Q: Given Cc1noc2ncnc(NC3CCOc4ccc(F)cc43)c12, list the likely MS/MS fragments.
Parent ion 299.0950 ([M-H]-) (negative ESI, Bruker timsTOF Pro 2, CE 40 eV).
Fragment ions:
strong (>30%): 106.0404 [C5H4N3-] 136.0205 [C7H3FNO-] 148.0392 149.0466 [C6H5N4O-] 271.0638 [C13H8FN4O2-]
medium (5-30%): 135.0310 [C5H3N4O-] 147.0312 [C6H3N4O-] 210.0448 243.0679 244.0545 253.0538 [C13H6FN4O-]
